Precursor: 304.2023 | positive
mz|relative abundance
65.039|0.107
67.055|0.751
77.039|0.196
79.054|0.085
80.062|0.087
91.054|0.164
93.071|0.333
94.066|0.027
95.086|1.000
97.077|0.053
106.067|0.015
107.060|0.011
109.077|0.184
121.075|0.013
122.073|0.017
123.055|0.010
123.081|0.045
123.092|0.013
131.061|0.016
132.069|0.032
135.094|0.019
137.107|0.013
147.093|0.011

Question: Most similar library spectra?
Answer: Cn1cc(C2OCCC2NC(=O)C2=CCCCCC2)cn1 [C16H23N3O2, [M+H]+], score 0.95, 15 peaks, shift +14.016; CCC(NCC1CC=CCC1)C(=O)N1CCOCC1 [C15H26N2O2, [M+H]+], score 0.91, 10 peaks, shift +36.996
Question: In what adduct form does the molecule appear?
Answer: [M+H]+
Question: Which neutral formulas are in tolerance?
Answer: C10H25N9S (-1.1 ppm), C17H25N3O2 (+1.1 ppm), C12H26ClN7 (+4.0 ppm), C15H30NO3P (-4.3 ppm), C14H29N3O2S (-10.0 ppm); 11 CHNOPSFCl formulas within 10 ppm
Question: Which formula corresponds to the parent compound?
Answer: C17H25N3O2
Question: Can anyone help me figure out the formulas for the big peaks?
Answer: 109.077 C6H9N2+, 95.086 C7H11+, 93.071 C7H9+, 91.054 C7H7+, 80.062 C6H8+, 77.039 C6H5+, 67.055 C5H7+, 65.039 C5H5+
Question: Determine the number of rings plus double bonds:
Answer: 7
Question: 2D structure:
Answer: Cc1c(C2OCCC2NC(=O)C2=CCCCCC2)cnn1C
Question: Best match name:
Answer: N-[(2R,3S)-2-(1,5-dimethyl-1H-pyrazol-4-yl)oxolan-3-yl]cyclohept-1-ene-1-carboxamide
Question: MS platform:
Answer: Bruker timsTOF Pro 2
Question: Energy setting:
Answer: 60 eV
Question: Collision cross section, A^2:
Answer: 180.8
